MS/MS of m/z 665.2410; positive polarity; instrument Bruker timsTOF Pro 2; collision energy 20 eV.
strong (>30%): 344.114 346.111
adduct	[2M+Na]+
formula	C16H20ClN3O2
fragments	344.114 C16H20ClN3NaO2+
